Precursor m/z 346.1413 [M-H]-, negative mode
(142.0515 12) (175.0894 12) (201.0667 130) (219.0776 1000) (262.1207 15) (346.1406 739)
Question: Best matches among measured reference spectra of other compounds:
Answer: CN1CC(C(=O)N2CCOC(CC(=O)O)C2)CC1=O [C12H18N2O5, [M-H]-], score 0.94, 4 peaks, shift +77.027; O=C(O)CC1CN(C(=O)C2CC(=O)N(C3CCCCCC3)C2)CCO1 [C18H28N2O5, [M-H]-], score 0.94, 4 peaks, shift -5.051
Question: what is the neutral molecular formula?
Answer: C17H21N3O5
Question: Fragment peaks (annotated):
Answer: 219.0776 C11H11N2O3-; 201.0667 C11H9N2O2-
Question: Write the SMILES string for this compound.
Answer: c1ccnc(CN2CC(C(=O)N3CCOC(CC(=O)O)C3)CC2=O)c1
Question: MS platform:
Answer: Bruker timsTOF Pro 2
Question: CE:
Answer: 20 eV
Question: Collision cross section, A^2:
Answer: 179.2
